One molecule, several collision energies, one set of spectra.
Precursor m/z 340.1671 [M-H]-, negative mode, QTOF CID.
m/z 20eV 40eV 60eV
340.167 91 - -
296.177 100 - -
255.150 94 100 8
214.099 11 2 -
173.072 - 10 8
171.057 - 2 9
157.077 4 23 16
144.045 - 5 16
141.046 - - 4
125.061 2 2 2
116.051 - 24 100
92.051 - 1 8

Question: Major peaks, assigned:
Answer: 296.177 C18H22N3O-; 214.099 C12H12N3O-; 157.077 C10H9N2-
Question: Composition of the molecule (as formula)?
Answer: C19H23N3O3
Question: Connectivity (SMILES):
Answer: Cc1nn(-c2ccccc2)cc1C(=O)N(C)C1(C(=O)O)CCCCC1
